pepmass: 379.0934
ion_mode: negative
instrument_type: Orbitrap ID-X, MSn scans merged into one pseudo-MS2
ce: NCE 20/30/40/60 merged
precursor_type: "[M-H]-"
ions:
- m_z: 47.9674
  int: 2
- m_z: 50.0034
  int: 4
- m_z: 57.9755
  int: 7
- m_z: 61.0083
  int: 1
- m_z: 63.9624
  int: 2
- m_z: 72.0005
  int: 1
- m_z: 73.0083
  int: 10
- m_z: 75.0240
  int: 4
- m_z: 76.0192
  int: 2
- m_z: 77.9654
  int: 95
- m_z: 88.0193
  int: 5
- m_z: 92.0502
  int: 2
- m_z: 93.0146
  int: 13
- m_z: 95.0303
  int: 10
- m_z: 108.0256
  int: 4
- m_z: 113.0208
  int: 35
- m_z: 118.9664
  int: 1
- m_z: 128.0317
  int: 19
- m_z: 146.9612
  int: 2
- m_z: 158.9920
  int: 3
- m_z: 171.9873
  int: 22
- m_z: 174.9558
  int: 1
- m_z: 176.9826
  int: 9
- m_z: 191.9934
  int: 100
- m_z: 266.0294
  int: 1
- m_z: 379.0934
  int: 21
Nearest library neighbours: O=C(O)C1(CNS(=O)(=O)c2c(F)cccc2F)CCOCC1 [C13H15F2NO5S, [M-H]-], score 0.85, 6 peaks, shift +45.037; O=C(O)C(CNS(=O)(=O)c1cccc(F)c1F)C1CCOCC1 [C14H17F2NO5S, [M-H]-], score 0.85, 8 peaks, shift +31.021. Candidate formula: C18H18F2N2O3S. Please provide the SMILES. O=C(Nc1ccccc1)C1CCN(S(=O)(=O)c2cccc(F)c2F)CC1.
